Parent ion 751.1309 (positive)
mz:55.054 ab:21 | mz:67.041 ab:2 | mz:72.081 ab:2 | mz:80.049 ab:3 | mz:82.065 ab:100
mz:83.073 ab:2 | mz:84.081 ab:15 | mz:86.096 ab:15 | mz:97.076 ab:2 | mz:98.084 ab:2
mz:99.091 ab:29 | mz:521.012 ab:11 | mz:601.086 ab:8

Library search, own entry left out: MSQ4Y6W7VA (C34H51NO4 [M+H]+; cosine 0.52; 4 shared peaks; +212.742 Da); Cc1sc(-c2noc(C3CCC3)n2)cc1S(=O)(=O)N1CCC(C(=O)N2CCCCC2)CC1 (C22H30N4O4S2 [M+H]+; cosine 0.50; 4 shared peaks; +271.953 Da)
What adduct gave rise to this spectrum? [M+H]+
What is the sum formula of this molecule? C33H31Cl2F3N6O3S2
Identify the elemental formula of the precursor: C33H32Cl2F3N6O3S2+
Which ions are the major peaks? 99.091 C5H11N2+, 82.065 C5H8N+, 55.054 C4H7+
Calc. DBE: 19
SMILES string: O=C(NN1CCCCC1)c1nn(-c2ccc(Cl)cc2Cl)c(-c2ccc(C#Cc3ccc(C(F)(F)F)cc3)s2)c1CNS(=O)(=O)N1CCCC1
Can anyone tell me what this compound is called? CB1-IN-1
Instrument: Orbitrap ID-X
Collision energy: NCE 30
